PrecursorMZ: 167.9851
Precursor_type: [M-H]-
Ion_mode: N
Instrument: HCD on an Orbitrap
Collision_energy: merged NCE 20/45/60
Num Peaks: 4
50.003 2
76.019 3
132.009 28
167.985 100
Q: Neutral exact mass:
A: 168.9931
Q: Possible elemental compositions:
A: C6H4NO3P (-3.0 ppm), C7H4ClNO2 (-4.0 ppm)
Q: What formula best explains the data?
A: C7H4ClNO2
Q: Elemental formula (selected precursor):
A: C7H3ClNO2-
Q: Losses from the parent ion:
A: ClH (hydrogen chloride) to 132.009
Q: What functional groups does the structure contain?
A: benzene ring, aryl chloride
Q: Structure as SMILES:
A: O=c1[nH]c2cc(Cl)ccc2o1
Q: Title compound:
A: chlorzoxazone
